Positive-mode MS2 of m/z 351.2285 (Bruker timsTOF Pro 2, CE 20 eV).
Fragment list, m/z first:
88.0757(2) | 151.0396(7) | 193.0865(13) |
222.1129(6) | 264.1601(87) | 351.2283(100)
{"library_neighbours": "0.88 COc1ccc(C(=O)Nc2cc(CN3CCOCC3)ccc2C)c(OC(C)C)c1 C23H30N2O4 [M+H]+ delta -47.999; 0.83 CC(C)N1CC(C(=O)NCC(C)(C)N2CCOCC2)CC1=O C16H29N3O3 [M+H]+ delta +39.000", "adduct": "[M+H]+", "candidate_formulas": "C19H30N2O4 (+1.9 ppm), C18H35ClO4 (-3.3 ppm), C19H30F4O (-5.9 ppm), C24H30O2 (-9.6 ppm); 26 CHNOPSFCl formulas within 10 ppm", "formula": "C19H30N2O4", "fragments": "264.1601 C15H22NO3+, 193.0865 C11H13O3+, 151.0396 C8H7O3+", "neutral_losses": "C4H9NO (morpholine) to 264.1601", "rdbe": "6", "smiles": "COc1cc(C(=O)NCC(C)(C)N2CCOCC2)ccc1OC(C)C"}
